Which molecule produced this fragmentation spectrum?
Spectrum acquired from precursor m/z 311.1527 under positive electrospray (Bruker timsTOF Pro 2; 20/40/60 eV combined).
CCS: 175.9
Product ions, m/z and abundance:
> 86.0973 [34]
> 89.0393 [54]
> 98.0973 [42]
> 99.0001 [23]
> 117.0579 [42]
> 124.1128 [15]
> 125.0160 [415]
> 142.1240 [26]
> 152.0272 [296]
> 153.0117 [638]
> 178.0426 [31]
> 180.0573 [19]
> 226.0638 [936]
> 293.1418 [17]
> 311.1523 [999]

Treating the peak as [M+H]+ leaves a neutral of 311.1527 - 1.0073 = 310.1454 Da.
Elemental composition C16H23ClN2O2 (+2.0 ppm, RDBE 6), picked from 33 formulas within 10 ppm.
Explaining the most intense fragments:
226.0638 C11H13ClNO2+, loss of piperidine (C5H11N)
178.0426 C10H9ClN+, loss of C6H15NO2
153.0117 C8H6ClO+, loss of C8H18N2O
152.0272 C8H7ClN+, loss of C8H17NO2
125.0160 C7H6Cl+, loss of C9H18N2O2; chlorobenzyl
117.0579 C8H7N+, loss of C8H17ClNO2
98.0973 C6H12N+, loss of C10H12ClNO2
89.0393 C7H5+, loss of C9H19ClN2O2
86.0973 C5H12N+, loss of C11H12ClNO2
Putative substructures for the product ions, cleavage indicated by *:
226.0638 *CC(CO)NC(=O)c1ccc(Cl)cc1C
153.0117 *C(=O)c1ccc(Cl)cc1C
125.0160 *c1ccc(Cl)cc1C
98.0973 *CN1CCCCC1
The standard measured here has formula C16H23ClN2O2 and structure Cc1cc(Cl)ccc1C(=O)NC(CO)CN1CCCCC1.
